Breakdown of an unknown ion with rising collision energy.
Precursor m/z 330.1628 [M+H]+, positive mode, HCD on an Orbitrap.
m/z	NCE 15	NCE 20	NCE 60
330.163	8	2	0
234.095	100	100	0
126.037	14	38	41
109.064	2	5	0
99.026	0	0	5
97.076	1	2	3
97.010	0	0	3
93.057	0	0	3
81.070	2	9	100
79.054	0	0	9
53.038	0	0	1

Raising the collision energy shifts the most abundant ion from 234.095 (C13H16NOS+) to 81.070 (C6H9+).
{"formula": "C18H23N3OS", "smiles": "Cc1cc(C)n(C(CNC(=O)C2CC=CCC2)c2cccs2)n1"}
